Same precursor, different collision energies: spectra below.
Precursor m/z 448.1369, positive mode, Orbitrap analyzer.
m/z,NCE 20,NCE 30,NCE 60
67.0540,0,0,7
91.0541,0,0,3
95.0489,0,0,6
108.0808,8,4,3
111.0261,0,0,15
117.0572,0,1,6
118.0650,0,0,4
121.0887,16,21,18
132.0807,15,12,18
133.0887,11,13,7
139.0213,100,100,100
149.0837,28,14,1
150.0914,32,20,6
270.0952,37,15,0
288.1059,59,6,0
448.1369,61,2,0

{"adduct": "[M+H]+", "fragments": "288.1059 C16H18NO2S+, 270.0952 C16H16NOS+, 139.0213 C7H7OS+, 133.0887 C9H11N+, 132.0807 C9H10N+, 111.0261 C6H7S+", "formula": "C21H25N3O4S2", "smiles": "Cc1ccc(S(=O)(=O)N(C)c2c(C)ccc(S(=O)(=O)n3nc(C)cc3C)c2C)cc1"}
